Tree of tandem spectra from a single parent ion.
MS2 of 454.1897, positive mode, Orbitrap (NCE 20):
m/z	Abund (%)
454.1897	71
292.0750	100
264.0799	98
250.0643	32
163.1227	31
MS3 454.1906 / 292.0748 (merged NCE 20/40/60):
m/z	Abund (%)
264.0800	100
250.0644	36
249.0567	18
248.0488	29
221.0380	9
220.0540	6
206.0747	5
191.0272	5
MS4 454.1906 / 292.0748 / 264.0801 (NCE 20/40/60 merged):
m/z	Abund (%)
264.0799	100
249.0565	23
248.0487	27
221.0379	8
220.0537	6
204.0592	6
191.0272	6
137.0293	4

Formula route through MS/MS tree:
C23H28N5O3S+, minus C10H14N2 gives C13H14N3O3S+, minus CO gives C12H14N3O2S+
Q: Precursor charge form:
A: [M+H]+
Q: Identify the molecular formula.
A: C23H27N5O3S
Q: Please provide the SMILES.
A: c1cccc(N2CCN(C(=O)CSc3c(CC)cnc4c3c(=O)n(C)c(=O)n4C)CC2)c1
